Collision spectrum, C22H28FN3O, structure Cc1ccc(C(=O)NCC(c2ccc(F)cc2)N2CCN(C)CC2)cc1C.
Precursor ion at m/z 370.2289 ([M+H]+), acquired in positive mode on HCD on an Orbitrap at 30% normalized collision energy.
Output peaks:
LARGE: 133.064 [C9H9O+]
MEDIUM: 270.129 [C17H17FNO+], 101.107 [C5H13N2+]
